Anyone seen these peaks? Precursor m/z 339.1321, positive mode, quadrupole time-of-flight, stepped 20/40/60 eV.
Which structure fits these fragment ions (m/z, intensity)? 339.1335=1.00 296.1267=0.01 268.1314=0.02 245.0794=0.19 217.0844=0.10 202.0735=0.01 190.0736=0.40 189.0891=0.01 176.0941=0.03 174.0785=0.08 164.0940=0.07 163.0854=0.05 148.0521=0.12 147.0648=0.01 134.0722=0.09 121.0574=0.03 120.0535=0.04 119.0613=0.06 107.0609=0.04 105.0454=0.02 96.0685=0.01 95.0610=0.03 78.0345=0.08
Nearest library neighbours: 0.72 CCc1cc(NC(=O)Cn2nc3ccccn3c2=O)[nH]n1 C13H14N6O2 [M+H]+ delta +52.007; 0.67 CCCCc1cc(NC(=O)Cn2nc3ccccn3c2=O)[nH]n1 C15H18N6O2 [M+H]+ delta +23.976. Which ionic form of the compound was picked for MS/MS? [M+H]+. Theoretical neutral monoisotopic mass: 338.1240. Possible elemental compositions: C13H27N2O2PS2 (-1.0 ppm), C15H14N8O2 (+2.5 ppm), C12H18N8O2S (-7.5 ppm); 70 CHNOPSFCl formulas within 10 ppm. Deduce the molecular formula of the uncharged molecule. C15H14N8O2. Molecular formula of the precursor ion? C15H15N8O2+. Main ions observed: 190.0736 C8H8N5O+, 176.0941 C8H10N5+, 174.0785 C8H8N5+, 164.0940 C7H10N5+, 148.0521 C7H6N3O+, 134.0722 C7H8N3+. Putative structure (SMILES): Cn1ccnc1-c1cc(NC(=O)Cn2nc3ccccn3c2=O)[nH]n1.
